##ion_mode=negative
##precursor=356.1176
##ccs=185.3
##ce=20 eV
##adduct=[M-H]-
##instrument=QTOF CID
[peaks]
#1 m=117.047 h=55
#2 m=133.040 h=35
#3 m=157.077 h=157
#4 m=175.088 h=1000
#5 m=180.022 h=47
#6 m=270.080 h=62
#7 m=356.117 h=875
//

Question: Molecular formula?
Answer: C19H20ClN3O2
Question: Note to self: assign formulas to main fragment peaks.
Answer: 270.080 C15H13ClN3-; 180.022 C9H7ClNO-; 175.088 C10H11N2O-; 157.077 C10H9N2-; 133.040 C7H5N2O-; 117.047 C7H5N2-
Question: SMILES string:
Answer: Cc1ccc(Cl)cc1NCC(=O)N1c2ccccc2NC(=O)C1(C)C
